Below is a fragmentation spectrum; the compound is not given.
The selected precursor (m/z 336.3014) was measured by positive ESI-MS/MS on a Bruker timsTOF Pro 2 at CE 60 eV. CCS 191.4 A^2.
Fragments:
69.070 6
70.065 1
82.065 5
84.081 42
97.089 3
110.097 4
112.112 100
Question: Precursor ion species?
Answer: [M+H]+
Question: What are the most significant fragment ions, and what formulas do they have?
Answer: 112.112 C7H14N+; 110.097 C7H12N+; 84.081 C5H10N+; 82.065 C5H8N+; 69.070 C5H9+
Question: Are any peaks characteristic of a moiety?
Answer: 84.081 = tetrahydropyridinium (piperidine type)
Question: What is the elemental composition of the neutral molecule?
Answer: C20H37N3O
Question: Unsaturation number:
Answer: 4
Question: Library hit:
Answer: 1'-ethyl-N-{[1-(propan-2-yl)cyclopropyl]methyl}-[1,4'-bipiperidine]-4-carboxamide
Question: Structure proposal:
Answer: CCN1CCC(N2CCC(C(=O)NCC3(C(C)C)CC3)CC2)CC1
